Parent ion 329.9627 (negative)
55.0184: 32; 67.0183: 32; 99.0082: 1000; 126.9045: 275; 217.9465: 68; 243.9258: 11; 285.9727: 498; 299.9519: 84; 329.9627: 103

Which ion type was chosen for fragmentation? [M-H]-. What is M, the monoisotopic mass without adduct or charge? 330.9705. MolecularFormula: C11H10INO3. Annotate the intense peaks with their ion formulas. 285.9727 C10H9INO-, 126.9045 I-, 99.0082 C4H3O3-. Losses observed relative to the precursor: CO2 (carbon dioxide) to 285.9727. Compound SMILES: O=C(O)C1CC(=O)N(c2ccc(I)cc2)C1. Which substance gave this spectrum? 1-(4-iodophenyl)-5-oxopyrrolidine-3-carboxylic acid. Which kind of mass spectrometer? Orbitrap ID-X. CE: NCE 30%.
